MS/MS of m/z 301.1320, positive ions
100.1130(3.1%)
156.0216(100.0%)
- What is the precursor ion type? [M+H]+
- Top-ranked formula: C14H21ClN2O3
- Which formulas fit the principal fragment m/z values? 156.0216 C7H7ClNO+, 100.1130 C6H14N+
- SMILES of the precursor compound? CCn1cc(Cl)cc1C(=O)N(CC(=O)O)CC(C)(C)C
- MS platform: Bruker timsTOF Pro 2
- Energy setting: 20 eV
- Collision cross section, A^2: 239.0
